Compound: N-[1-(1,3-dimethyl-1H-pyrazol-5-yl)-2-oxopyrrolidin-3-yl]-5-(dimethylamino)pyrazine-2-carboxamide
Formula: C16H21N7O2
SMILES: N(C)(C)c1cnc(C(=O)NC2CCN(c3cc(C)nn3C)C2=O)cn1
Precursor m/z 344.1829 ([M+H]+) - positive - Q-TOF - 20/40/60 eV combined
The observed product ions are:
83.0611,0.03 [C4H7N2+]
95.0613,0.35 [C5H7N2+]
97.0767,0.02 [C5H9N2+]
107.0614,0.02 [C6H7N2+]
122.0723,0.12 [C6H8N3+]
124.0878,0.60 [C6H10N3+]
150.0670,0.88 [C7H8N3O+]
150.1036,0.12 [C8H12N3+]
152.1192,0.09 [C8H14N3+]
326.1734,0.04 [C16H20N7O+]
344.1836,1.00 [C16H22N7O2+]
CCS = 188.4
